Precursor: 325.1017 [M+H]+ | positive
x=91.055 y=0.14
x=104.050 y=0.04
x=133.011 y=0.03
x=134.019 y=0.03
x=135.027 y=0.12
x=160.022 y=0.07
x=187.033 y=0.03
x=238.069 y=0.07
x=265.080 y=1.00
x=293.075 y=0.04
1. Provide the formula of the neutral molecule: C18H16N2O2S
2. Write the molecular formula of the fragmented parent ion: C18H17N2O2S+
3. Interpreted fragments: 293.075 C17H13N2OS+, 265.080 C16H13N2S+, 160.022 C9H6NS+, 104.050 C7H6N+, 91.055 C7H7+
4. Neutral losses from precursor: CH4O (methanol) to 293.075
5. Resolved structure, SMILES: COC(C(=O)Nc1nc(-c2ccccc2)cs1)c1ccccc1
6. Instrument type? Bruker timsTOF Pro 2
7. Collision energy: 20/40/60 eV combined
